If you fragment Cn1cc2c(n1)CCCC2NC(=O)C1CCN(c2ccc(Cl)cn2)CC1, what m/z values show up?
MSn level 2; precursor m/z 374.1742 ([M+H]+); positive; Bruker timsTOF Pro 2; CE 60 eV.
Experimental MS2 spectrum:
mz 77.0391 intens 4
mz 94.0655 intens 15
mz 108.0812 intens 7
mz 120.0690 intens 8
mz 135.0922 intens 100
mz 141.0218 intens 5
Ion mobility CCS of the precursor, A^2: 196.2
